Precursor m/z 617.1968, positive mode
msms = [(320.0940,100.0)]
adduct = [2M+Na]+
formula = C14H19NO4S
instrument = Bruker timsTOF Pro 2
collision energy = 40 eV
ccs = 242.7
